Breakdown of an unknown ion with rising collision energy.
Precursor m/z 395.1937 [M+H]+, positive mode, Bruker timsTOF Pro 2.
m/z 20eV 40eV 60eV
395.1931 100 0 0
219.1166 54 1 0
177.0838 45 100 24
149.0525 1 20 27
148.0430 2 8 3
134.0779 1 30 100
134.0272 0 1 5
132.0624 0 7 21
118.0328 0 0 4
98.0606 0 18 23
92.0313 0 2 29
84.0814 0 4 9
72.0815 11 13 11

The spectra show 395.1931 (C16H29F2N4O3S+) as the strongest signal at low energy, with 134.0779 (C6H10F2N+) taking its place at high energy.
fragments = 219.1166 C9H19N2O2S+; 177.0838 C7H11F2N2O+; 149.0525 C5H7F2N2O+; 134.0779 C6H10F2N+; 132.0624 C6H8F2N+; 98.0606 C5H8NO+; 92.0313 C3H4F2N+; 72.0815 C4H10N+
formula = C16H28F2N4O3S
smiles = C(F)(F)CN1CCC(NC(=O)N2CCC(S(=O)(=O)N3CCCC3)CC2)C1
